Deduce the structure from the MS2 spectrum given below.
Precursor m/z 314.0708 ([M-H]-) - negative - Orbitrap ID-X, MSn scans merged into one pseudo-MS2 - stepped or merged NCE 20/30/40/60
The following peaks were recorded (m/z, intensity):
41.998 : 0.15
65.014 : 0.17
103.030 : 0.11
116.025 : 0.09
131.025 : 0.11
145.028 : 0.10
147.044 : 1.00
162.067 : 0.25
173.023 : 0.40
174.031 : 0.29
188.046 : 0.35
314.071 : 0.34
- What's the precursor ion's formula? C14H12N5O2S-
- Proposed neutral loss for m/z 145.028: C7H9N2OS
- Composition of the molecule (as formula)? C14H13N5O2S
- Which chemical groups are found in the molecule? amide; methoxy; benzene ring; thiophene
- Candidate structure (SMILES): COc1cc(NC(=O)Cc2cccs2)cc(-n2cnnn2)c1
